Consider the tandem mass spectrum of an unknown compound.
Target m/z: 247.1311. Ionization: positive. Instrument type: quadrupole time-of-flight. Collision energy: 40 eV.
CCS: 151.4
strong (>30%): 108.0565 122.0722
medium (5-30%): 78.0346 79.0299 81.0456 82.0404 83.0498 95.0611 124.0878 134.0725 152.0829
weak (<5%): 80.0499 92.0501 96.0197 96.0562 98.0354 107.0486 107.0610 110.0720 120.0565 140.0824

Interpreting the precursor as [M+H]+ gives M = 247.1311 - 1.0073, i.e. 246.1238 Da.
Exam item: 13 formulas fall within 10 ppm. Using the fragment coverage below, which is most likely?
C8H15FN6O2 -0.9 ppm, 100%
C9H19N4O2P -3.0 ppm, 100%
C11H14N6O +3.7 ppm, 100%
C8H18N6OS -10.0 ppm, 95%
Candidate C11H14N6O preferred (+3.7 ppm, RDBE 8); candidates such as C8H15FN6O2 achieve the same coverage only with more heteroatom kinds.
Interpreting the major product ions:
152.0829 C7H10N3O+, loss of C4H5N3
122.0722 C6H8N3+, loss of C5H7N3O
108.0565 C5H6N3+, loss of C6H9N3O
81.0456 C4H5N2+, loss of C7H10N4O
79.0299 C4H3N2+, loss of C7H12N4O
Cleavage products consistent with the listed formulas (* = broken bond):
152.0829 *CC1CCOC1c1ncn[nH]1
122.0722 *C(*)CNc1cnccn1
108.0565 *CNc1cnccn1
81.0456 *c1cnccn1
So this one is N-{[(2S,3S)-2-(1H-1,2,4-triazol-5-yl)oxolan-3-yl]methyl}pyrazin-2-amine, C11H14N6O, with SMILES C(Nc1cnccn1)C1CCOC1c1ncn[nH]1.
